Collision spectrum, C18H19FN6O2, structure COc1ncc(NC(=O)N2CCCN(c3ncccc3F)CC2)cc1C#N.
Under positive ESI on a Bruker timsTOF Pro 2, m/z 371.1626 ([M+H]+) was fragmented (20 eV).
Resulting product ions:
m/z=139.0673; rel=4.3; ion=C7H8FN2+ / m/z=153.0830; rel=5.2; ion=C8H10FN2+ / m/z=176.0463; rel=22.6; ion=C8H6N3O2+ / m/z=194.0731; rel=2.2; ion=C9H9FN3O+ / m/z=196.1251; rel=100.0; ion=C10H15FN3+ / m/z=222.1045; rel=34.2; ion=C11H13FN3O+ / m/z=371.1637; rel=24.8; ion=C18H20FN6O2+
